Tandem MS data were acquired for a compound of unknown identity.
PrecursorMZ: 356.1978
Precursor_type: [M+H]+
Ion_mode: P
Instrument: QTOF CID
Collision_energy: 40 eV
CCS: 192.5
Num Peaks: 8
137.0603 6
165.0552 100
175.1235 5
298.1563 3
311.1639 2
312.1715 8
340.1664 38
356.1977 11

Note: [M+H]+ assumed; M = 356.1978 - 1.0073 = 355.1905 Da.
10 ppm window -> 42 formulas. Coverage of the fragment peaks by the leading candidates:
C17H26FN3O4 -0.6 ppm, 100%
C13H25N9OS +0.7 ppm, 100%
C18H30NO4P -2.0 ppm, 100%
C20H25N3O3 +2.6 ppm, 100%
Equal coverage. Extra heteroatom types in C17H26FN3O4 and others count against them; C20H25N3O3 stands (+2.6 ppm, RDBE 10).
What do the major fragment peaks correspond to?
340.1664 C19H22N3O3+, loss of CH4
312.1715 C18H22N3O2+, loss of C2H4O
175.1235 C11H15N2+, loss of C9H11NO3
165.0552 C9H9O3+, loss of C11H17N3
137.0603 C8H9O2+, loss of C12H17N3O
Substructure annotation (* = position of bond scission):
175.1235 *CC1CCN(c2ccncc2)CC1
165.0552 *C(=O)c1ccc(OC)c(OC)c1
137.0603 *c1ccc(OC)c(OC)c1
Taken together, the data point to 3,4-dimethoxy-N-{[1-(pyridin-4-yl)piperidin-4-yl]methyl}benzamide (C20H25N3O3; COc1ccc(C(=O)NCC2CCN(c3ccncc3)CC2)cc1OC).
